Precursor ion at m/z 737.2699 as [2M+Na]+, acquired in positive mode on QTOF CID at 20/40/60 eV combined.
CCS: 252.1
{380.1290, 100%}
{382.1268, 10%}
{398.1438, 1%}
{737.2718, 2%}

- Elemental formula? C20H23NO3S
- Write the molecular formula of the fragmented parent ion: C40H46N2NaO6S2+
